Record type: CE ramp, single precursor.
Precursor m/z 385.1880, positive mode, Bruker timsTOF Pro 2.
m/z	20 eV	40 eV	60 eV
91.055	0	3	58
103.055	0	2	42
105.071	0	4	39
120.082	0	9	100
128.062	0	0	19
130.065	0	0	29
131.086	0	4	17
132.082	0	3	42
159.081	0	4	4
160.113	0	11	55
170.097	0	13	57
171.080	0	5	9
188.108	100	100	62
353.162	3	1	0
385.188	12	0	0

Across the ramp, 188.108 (C12H14NO+) is the base peak at the low end and 120.082 (C8H10N+) at the high end.
Q: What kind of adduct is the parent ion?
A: [M+H]+
Q: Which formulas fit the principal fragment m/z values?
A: 188.108 C12H14NO+, 170.097 C12H12N+, 160.113 C11H14N+, 132.082 C9H10N+, 131.086 C10H11+, 130.065 C9H8N+, 128.062 C10H8+, 120.082 C8H10N+
Q: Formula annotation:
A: C20H24N4O4
Q: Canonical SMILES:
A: COCCn1nc(C(=O)NC(CN2CCCC2=O)c2ccccc2)ccc1=O
